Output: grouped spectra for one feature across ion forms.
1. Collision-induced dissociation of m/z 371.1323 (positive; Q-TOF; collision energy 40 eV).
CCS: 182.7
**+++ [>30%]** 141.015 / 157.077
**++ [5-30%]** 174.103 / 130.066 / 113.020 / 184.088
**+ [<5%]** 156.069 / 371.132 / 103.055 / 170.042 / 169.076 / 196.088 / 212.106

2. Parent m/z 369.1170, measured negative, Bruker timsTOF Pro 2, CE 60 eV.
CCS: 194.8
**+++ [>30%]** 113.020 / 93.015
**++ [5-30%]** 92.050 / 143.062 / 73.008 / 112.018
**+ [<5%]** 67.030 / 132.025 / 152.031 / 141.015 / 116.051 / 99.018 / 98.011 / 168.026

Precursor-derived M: 370.1250 from 371.1323 as [M+H]+; 370.1243 from 369.1170 as [M-H]-.
Formula: C19H16F2N4O2
Fragments: from the [M+H]+ precursor, 141.015 C7H3F2O+; 113.020 C6H3F2+
Smiles: O=C(CNC(=O)c1ccc(F)c(F)c1)NCc1ccccc1-n1ccnc1
Name: 2-[(3,4-difluorophenyl)formamido]-N-{[2-(1H-imidazol-1-yl)phenyl]methyl}acetamide
